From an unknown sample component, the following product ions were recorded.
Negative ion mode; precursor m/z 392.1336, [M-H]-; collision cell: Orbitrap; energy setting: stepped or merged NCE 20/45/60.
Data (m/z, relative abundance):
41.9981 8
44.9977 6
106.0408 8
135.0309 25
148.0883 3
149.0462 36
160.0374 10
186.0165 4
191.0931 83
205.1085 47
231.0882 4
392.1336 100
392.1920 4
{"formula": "C18H18F3N5O2", "smiles": "CC(C)(C)n1ncc2c(=O)n(CC(=O)Nc3ccccc3C(F)(F)F)cnc21"}
